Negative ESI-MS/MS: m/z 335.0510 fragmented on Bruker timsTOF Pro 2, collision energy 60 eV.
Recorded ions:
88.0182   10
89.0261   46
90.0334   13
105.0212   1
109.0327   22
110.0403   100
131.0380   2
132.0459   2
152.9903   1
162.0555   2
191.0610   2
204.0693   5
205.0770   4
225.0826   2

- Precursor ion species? [M-H]-
- Formulas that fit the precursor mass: C15H13FN2O4S (+0.8 ppm), C10H17ClN6OS2 (-3.3 ppm), C12H12ClF3N4O2 (-5.4 ppm), C10H22ClO6PS (+5.8 ppm), C10H16N4O5S2 (+6.1 ppm); 114 CHNOPSFCl formulas within 10 ppm
- Assigned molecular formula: C15H13FN2O4S
- Interpreted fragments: 110.0403 C6H5FN-, 90.0334 C6H4N-, 88.0182 C6H2N-
- Give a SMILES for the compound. O=C1OCCN1c1ccc(S(=O)(=O)Nc2ccccc2F)cc1
